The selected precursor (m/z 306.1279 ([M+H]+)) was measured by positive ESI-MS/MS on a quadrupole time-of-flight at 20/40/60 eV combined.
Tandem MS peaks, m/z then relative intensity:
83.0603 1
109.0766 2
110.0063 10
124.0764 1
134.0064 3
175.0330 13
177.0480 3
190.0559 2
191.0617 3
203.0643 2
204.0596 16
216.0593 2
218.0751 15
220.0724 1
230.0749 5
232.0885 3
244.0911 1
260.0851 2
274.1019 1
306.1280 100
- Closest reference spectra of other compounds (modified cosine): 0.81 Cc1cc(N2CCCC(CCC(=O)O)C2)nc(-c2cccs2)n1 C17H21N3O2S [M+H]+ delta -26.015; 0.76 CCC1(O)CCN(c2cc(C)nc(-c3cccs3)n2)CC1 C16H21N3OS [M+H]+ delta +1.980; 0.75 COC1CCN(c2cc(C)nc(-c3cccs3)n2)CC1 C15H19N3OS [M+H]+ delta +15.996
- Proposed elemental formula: C15H19N3O2S
- Assign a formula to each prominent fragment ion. 230.0749 C12H12N3S+; 218.0751 C11H12N3S+; 204.0596 C10H10N3S+; 175.0330 C9H7N2S+
- Loss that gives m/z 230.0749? C3H8O2
- Best-matching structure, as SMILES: COCC1CN(c2cc(C)nc(-c3cccs3)n2)CCO1
